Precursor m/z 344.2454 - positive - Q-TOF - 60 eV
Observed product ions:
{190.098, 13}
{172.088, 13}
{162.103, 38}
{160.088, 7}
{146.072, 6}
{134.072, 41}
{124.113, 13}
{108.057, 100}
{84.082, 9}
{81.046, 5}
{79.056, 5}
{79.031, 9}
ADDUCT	[M+H]+
NEUTRAL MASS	343.2372
CANDIDATE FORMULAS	C19H29N5O (+2.7 ppm), C13H31F2N5O3 (-4.0 ppm), C14H29F4N5 (+6.5 ppm), C18H33NO5 (+6.6 ppm); 10 CHNOPSFCl formulas within 10 ppm
FORMULA	C19H29N5O
FRAGMENTS	190.098 C10H12N3O+, 162.103 C9H12N3+, 134.072 C7H8N3+, 124.113 C8H14N+, 108.057 C5H6N3+
GROUPS	amide, tertiary amine, piperidine, pyrrolidine
SMILES	CN1CCCC1C1CCCN1C(=O)C1CCN(c2cnccn2)CC1
NAME	1-methyl-1'-[1-(pyrazin-2-yl)piperidine-4-carbonyl]-2,2'-bipyrrolidine
